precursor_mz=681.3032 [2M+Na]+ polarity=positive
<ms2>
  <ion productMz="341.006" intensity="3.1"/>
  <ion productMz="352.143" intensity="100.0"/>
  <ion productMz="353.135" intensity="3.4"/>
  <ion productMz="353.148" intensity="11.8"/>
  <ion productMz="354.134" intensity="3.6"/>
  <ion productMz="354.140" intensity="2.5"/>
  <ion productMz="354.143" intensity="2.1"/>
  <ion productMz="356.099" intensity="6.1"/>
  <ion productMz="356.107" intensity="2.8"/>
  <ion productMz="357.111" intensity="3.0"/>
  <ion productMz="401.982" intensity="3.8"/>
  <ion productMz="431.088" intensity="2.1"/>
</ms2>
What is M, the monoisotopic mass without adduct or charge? 329.1562. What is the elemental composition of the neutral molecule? C18H23N3OS. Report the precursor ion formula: C36H46N6NaO2S2+. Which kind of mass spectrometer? Bruker timsTOF Pro 2. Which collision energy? 20/40/60 eV combined. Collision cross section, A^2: 243.8.
